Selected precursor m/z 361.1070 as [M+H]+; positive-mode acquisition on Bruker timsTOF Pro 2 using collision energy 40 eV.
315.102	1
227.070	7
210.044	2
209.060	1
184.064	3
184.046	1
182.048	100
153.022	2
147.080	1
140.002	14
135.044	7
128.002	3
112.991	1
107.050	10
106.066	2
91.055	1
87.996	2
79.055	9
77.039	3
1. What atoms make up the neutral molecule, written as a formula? C17H17ClN4O3
2. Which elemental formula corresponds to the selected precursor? C17H18ClN4O3+
3. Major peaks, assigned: 182.048 C8H9ClN3+, 140.002 C5H3ClN3+, 135.044 C8H7O2+, 107.050 C7H7O+, 79.055 C6H7+
4. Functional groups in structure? carboxylic acid; amide; benzene ring; pyrrolidine; pyrimidine; aryl chloride
5. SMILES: c1(C(=O)NC(C(=O)O)c2ccccc2)nc(N2CCCC2)ncc1Cl
6. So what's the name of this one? 2-{[5-chloro-2-(pyrrolidin-1-yl)pyrimidin-4-yl]formamido}-2-phenylacetic acid
